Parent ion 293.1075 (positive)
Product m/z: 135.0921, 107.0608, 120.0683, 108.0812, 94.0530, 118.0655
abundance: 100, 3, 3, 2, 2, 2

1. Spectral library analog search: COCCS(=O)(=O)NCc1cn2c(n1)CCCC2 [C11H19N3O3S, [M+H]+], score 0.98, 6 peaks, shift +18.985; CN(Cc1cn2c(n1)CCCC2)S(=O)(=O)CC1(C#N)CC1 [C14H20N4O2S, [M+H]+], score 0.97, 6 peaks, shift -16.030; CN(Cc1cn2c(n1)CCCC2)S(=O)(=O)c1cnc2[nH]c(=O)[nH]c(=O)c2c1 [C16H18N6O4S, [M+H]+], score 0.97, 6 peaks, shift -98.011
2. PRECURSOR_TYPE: [M+H]+
3. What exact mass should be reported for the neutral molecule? 292.0994
4. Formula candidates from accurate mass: C8H19F3N4S2 (-0.3 ppm), C13H16N4O2S (+2.8 ppm), C6H16F3N6O2P (-7.6 ppm), C15H17ClN2O2 (+8.1 ppm), C10H20N4O2S2 (-8.7 ppm); 39 CHNOPSFCl formulas within 10 ppm
5. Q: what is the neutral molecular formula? C13H16N4O2S
6. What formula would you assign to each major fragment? 135.0921 C8H11N2+
7. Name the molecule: N-({5H,6H,7H,8H-imidazo[1,2-a]pyridin-2-yl}methyl)pyridine-3-sulfonamide
8. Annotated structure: O=S(=O)(NCc1cn2c(n1)CCCC2)c1cccnc1
9. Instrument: Bruker timsTOF Pro 2
10. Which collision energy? 40 eV
11. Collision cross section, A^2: 168.7
